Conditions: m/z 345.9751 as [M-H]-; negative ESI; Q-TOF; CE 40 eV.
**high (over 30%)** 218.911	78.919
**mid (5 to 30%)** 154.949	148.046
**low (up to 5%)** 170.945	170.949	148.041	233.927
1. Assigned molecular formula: C12H14BrNO4S
2. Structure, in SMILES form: CC1CCN(S(=O)(=O)c2cc(Br)ccc2C(=O)O)C1
